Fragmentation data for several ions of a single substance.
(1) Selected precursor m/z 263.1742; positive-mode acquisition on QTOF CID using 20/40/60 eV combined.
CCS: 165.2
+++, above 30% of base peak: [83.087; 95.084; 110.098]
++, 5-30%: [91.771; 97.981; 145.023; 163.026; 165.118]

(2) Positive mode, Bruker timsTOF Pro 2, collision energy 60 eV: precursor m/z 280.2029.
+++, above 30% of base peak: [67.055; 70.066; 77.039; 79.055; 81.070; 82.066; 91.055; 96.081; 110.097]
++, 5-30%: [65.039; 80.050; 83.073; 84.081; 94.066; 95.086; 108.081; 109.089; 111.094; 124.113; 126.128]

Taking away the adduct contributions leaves 279.1935 from 263.1742 as [M+H-NH3]+; 279.1956 from 280.2029 as [M+H]+.
What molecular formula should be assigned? C15H25N3O2. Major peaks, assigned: from the [M+H]+ precursor, 110.097 C7H12N+, 81.070 C6H9+, 79.055 C6H7+, 70.066 C4H8N+, 67.055 C5H7+. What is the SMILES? NC(=O)CC1(CNC(=O)N2CCCC(C3CC3)C2)CC1.
